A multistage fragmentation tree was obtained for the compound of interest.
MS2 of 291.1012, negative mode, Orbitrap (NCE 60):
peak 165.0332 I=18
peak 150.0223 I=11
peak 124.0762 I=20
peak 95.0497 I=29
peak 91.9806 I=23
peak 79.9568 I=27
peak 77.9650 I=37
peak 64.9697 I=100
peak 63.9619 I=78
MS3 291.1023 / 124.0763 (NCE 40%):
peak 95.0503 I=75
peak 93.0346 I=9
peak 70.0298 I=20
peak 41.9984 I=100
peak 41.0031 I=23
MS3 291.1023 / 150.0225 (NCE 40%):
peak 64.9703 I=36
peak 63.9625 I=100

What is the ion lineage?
C11H19N2O5S-, minus C4H9NO4S gives C7H10NO-
C11H19N2O5S-, minus C7H11NO2 gives C4H8NO3S-
1. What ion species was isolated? [M-H]-
2. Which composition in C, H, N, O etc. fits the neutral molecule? C11H20N2O5S
3. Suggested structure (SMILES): C(=O)(O)CCC1CCN(S(=O)(=O)N2CCOCC2)C1
